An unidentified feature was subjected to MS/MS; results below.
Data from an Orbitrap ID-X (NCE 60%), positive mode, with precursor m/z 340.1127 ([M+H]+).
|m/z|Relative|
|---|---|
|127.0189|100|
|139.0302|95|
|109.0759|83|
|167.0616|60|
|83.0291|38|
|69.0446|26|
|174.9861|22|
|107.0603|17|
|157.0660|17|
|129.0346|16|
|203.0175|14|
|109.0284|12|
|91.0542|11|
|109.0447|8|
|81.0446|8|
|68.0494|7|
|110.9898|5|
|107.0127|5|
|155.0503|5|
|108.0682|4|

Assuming [M+H]+, subtracting the adduct gives 340.1127 - 1.0073 = 339.1054 Da for the neutral.
Candidates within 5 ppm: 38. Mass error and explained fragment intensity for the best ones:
C15H18FN3O3S +0.4 ppm, 100%
C15H16ClF2N5 -2.4 ppm, 96%
C10H19ClFN7OS +2.9 ppm, 100%
C12H19F2N3O4S -3.0 ppm, 100%
C15H18FN3O3S and C12H19F2N3O4S explain the fragments about equally well. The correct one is C15H18FN3O3S (+0.4 ppm, RDBE 8).
Breaking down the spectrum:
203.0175 C8H8FO3S+, loss of C7H11N3
174.9861 C6H4FO3S+, loss of C9H15N3
109.0759 C6H9N2+, loss of C9H10FNO3S
109.0447 C7H6F+, loss of C8H13N3O3S; fluorobenzyl
107.0603 C6H7N2+, loss of C9H12FNO3S
91.0542 C7H7+, loss of C8H12FN3O3S
83.0291 C5H4F+, loss of C10H15N3O3S
81.0446 C4H5N2+, loss of C11H14FNO3S
69.0446 C3H5N2+, loss of C12H14FNO3S
Matched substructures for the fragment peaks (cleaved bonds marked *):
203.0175 *S(=O)(=O)c1ccc(OCC)c(F)c1
174.9861 *Oc1ccc(S(*)(=O)=O)cc1F
81.0446 *Cn1ccnc1
69.0446 *n1ccnc1
The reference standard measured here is 1-{[1-(4-ethoxy-3-fluorobenzenesulfonyl)azetidin-3-yl]methyl}-1H-imidazole, C15H18FN3O3S, CCOc1ccc(S(=O)(=O)N2CC(Cn3ccnc3)C2)cc1F.
